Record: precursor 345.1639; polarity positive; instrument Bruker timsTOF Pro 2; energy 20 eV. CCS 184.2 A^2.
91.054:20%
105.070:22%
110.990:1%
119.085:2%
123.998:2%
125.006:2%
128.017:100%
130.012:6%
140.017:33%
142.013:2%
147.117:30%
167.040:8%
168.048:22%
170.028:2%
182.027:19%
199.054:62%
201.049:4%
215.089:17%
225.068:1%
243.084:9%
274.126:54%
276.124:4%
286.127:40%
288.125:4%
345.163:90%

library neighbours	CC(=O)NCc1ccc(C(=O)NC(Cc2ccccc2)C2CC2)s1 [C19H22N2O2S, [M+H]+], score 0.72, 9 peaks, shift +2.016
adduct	[M+H]+
candidate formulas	C14H27F3N2S2 (-0.4 ppm), C19H24N2O2S (+2.3 ppm), C19H21FN2O3 (+8.7 ppm), C18H23F3O3 (-9.6 ppm); 64 CHNOPSFCl formulas within 10 ppm
formula	C19H24N2O2S
precursor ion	C19H25N2O2S+
smiles	CC(=O)NCc1ccc(C(=O)NC(C)C(C)(C)c2ccccc2)s1
